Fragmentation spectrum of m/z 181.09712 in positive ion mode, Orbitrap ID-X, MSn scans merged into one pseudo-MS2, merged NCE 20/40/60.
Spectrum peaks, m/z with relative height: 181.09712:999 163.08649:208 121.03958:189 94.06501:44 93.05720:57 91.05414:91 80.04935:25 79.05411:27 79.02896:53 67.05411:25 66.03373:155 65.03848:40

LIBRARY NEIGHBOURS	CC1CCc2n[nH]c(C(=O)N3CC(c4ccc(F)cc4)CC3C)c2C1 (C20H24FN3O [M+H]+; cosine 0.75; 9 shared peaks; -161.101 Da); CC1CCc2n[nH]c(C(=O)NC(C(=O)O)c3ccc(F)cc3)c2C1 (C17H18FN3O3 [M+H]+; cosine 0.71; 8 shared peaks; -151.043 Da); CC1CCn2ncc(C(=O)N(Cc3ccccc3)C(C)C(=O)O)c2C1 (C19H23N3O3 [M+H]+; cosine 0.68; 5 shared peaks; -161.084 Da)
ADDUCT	[M+H]+
FORMULA	C9H12N2O2
PRECURSOR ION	C9H13N2O2+
SMILES	CC1CCc2[nH]nc(C(=O)O)c2C1
